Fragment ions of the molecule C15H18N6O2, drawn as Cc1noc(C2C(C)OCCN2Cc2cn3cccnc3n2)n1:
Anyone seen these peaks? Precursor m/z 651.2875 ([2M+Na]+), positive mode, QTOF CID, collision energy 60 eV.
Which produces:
231.1249|100 C12H15N4O+, 253.1057|42 C12H14N4NaO+, 133.0643|18, 225.0748|10 C10H10N4NaO+
134.0725|9 C7H8N3+, 132.0577|8, 99.0686|8, 108.0802|6
155.0466|6, 84.0458|4 C4H6NO+
